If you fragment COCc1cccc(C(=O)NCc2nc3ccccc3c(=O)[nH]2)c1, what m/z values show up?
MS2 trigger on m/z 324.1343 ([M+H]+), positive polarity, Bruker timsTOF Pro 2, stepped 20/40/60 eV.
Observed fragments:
77.039  42 "C6H5+"
89.039  528 "C7H5+"
91.054  91 "C7H7+"
119.049  86 "C8H7O+"
121.065  167 "C8H9O+"
149.060  1000 "C9H9O2+"
274.097  49 "C17H12N3O+"
292.109  74 "C17H14N3O2+"
324.135  268 "C18H18N3O3+"
CCS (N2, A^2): 181.1
